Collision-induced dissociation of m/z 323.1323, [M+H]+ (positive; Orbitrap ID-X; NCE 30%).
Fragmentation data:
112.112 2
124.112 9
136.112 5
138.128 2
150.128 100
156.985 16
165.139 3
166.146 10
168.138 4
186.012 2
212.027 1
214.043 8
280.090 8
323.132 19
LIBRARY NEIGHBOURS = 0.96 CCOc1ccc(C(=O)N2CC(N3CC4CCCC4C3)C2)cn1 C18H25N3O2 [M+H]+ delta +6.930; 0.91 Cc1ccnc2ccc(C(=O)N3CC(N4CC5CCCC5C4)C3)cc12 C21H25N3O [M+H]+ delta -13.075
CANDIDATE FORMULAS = C17H20ClFN2O (+0.6 ppm), C8H16F2N10S (+0.6 ppm), C16H20FN2O2P (+1.2 ppm), C14H21ClF2N2O2 (-2.9 ppm); 24 CHNOPSFCl formulas within 5 ppm
FORMULA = C17H20ClFN2O
PRECURSOR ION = C17H21ClFN2O+
FRAGMENTS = 280.090 C15H16ClFNO+; 166.146 C10H18N2+; 156.985 C7H3ClFO+; 150.128 C10H16N+; 124.112 C8H14N+
GROUPS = amide, tertiary amine, benzene ring, pyrrolidine, aryl fluoride, aryl chloride
SMILES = O=C(c1ccc(F)cc1Cl)N1CC(N2CC3CCCC3C2)C1
